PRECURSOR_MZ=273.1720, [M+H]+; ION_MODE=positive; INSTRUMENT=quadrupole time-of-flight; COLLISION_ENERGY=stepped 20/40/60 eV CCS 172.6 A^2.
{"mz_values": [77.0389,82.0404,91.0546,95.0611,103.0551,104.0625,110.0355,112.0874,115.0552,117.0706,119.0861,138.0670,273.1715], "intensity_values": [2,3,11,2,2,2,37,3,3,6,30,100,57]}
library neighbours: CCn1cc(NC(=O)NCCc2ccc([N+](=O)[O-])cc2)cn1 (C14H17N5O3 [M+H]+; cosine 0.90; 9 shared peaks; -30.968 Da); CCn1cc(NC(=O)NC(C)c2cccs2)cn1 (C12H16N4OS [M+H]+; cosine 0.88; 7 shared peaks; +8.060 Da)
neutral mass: 272.1637
formula: C15H20N4O
fragments: 138.0670 C6H8N3O+; 119.0861 C9H11+; 110.0355 C4H4N3O+
diagnostic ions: 91.0546 = benzyl/tropylium; 77.0389 = phenyl
smiles: CCc1ccccc1CNC(=O)Nc1cnn(CC)c1
name: 3-(1-ethyl-1H-pyrazol-4-yl)-1-[(2-ethylphenyl)methyl]urea
